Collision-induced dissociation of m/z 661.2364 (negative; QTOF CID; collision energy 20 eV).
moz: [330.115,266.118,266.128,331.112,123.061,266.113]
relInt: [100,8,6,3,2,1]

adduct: [2M-H]-
formula: C18H18FNO4
fragments: 266.118 C17H16NO2-
name: 4-{[2-(2-fluorophenyl)propanamido]methyl}-2-methoxybenzoic acid
smiles: COc1cc(CNC(=O)C(C)c2ccccc2F)ccc1C(=O)O
